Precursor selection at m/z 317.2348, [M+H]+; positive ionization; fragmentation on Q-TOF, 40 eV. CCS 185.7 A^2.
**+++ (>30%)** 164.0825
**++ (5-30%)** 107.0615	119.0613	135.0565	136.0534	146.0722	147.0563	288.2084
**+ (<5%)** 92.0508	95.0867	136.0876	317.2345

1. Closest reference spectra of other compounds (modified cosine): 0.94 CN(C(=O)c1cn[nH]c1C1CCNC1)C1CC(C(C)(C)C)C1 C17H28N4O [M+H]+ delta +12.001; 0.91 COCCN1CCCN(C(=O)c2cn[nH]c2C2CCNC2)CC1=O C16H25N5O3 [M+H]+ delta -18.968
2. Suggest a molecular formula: C18H28N4O
3. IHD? 7
4. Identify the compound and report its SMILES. O=C(NCC(C1CCC1)C1CCC1)c1cn[nH]c1C1CCNC1
